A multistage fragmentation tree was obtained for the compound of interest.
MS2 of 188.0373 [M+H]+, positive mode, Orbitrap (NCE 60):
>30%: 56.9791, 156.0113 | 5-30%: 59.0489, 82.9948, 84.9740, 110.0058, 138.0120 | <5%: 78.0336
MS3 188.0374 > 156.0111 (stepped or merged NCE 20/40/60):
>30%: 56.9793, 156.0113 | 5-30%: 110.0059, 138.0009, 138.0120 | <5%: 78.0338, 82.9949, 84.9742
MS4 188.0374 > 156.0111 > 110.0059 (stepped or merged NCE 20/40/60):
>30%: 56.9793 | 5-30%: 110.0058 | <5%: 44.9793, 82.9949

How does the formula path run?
C7H10NO3S+ -(CH4O)-> C6H6NO2S+ -(CH2O2)-> C5H4NS+
Formula: C7H9NO3S
Smiles: c1(C(=O)O)csc(C(C)OC)n1
